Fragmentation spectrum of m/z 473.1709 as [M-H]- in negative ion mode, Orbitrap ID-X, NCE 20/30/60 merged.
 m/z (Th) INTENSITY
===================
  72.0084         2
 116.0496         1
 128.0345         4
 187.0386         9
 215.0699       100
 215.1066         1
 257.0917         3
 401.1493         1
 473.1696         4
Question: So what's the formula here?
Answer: C27H26N2O6
Question: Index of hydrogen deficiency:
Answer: 16
Question: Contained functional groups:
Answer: carboxylic acid, amide, benzene ring, indole
Question: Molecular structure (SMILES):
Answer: CC(Oc1ccc2c3c(c(=O)oc2c1)CCCC3)C(=O)NC(Cc1c[nH]c2ccccc12)C(=O)O
